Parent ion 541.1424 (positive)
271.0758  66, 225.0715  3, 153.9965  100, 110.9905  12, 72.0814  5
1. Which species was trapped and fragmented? [2M+H]+
2. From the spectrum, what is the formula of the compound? C11H14N2O4S
3. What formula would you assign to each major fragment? 153.9965 C6H4NO2S+, 110.9905 C5H3OS+, 72.0814 C4H10N+
4. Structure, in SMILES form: C(=O)(c1ccc(C(N)=O)s1)N(CCC)CC(=O)O
5. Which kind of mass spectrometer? Bruker timsTOF Pro 2
6. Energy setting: stepped 20/40/60 eV
7. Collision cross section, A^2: 212.6
